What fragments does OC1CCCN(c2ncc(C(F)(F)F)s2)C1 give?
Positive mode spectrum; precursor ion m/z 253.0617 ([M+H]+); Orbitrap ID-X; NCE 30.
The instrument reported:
strong (>30%): 235.0510 [C9H10F3N2S+] 253.0616 [C9H12F3N2OS+] 207.0198 [C7H6F3N2S+]
medium (5-30%): 181.0041 [C5H4F3N2S+]
